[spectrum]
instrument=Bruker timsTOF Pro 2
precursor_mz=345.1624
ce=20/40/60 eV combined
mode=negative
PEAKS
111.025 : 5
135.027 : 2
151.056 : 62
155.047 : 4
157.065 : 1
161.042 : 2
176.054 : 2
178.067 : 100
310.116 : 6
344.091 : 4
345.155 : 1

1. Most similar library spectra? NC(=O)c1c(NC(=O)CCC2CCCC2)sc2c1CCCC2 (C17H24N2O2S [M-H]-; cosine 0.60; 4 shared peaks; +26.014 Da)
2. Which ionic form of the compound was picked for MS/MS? [M-H]-
3. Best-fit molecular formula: C19H23FN2O3
4. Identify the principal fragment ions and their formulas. 178.067 C10H9FNO-; 151.056 C9H8FO-
5. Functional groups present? urea, benzene ring, furan, aryl fluoride
6. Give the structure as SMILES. Cc1c(CNC(=O)NC2CCOC(C3CC3)C2)oc2ccc(F)cc12
7. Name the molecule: 1-(2-cyclopropyloxan-4-yl)-3-[(5-fluoro-3-methyl-1-benzofuran-2-yl)methyl]urea
